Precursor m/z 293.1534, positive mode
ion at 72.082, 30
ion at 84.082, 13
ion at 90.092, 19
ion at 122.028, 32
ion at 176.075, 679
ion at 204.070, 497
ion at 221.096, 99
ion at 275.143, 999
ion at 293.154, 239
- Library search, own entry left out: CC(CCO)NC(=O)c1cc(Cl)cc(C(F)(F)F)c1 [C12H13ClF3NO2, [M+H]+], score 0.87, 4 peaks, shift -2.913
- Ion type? [M+H]+
- Neutral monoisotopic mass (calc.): 292.1457
- Empirical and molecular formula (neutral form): C12H24N2O4S
- Neutral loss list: H2O (water) to 275.143
- Substructures: amide, alcohol, sulfonamide, piperidine
- Name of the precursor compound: 1-(ethanesulfonyl)-N-[(2R)-2-hydroxybutyl]piperidine-3-carboxamide
- Structure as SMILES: CCC(O)CNC(=O)C1CCCN(S(=O)(=O)CC)C1
- Instrument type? Bruker timsTOF Pro 2
- Energy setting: 20 eV
- Collision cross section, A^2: 161.8
